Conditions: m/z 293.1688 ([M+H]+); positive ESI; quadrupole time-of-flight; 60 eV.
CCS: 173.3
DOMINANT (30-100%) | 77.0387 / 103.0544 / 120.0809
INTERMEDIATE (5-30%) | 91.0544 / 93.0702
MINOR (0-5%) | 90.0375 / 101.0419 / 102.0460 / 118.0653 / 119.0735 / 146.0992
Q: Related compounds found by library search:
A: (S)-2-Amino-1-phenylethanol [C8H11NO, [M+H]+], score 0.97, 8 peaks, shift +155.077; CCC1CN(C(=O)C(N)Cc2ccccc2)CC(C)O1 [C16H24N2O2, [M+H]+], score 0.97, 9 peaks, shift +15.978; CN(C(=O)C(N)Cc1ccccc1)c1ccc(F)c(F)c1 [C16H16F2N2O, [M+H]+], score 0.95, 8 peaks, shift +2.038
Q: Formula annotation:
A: C16H24N2OS
Q: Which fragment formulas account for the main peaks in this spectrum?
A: 120.0809 C8H10N+, 103.0544 C8H7+, 93.0702 C7H9+, 91.0544 C7H7+, 77.0387 C6H5+
Q: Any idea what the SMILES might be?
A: CC(C)C1CN(C(=O)C(N)Cc2ccccc2)CCS1
